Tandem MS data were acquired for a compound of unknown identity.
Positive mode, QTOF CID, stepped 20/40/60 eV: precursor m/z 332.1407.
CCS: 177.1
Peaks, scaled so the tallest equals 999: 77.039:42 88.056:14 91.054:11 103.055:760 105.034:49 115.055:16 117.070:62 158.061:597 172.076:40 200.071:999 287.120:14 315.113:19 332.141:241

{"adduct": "[M+H]+", "formula": "C17H18FN3O3", "name": "(2S,4R)-4-fluoro-1-[3-(5-phenyl-1,3-oxazol-2-yl)propanoyl]pyrrolidine-2-carboxamide", "smiles": "NC(=O)C1CC(F)CN1C(=O)CCc1ncc(-c2ccccc2)o1"}
